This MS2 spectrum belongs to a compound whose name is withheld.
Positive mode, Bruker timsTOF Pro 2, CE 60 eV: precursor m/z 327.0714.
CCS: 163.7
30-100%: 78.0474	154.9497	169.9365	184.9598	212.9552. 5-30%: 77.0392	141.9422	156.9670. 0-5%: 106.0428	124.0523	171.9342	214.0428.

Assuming [M+H]+, what neutral mass results? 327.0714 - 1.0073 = 326.0641 Da.
Allowing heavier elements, C14H19BrN2O2 fits at +3.5 ppm (RDBE 6).
Here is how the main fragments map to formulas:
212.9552 C8H6BrO2+, loss of C6H14N2
184.9598 C7H6BrO+, loss of C7H14N2O
169.9365 C6H3BrO+, loss of C8H17N2O
154.9497 C6H4Br+, loss of C8H16N2O2
78.0474 C6H6+, loss of C8H14BrN2O2
Compound: CNCC1CCN(C(=O)c2cc(OC)ccc2Br)C1; Formula: C14H19BrN2O2
A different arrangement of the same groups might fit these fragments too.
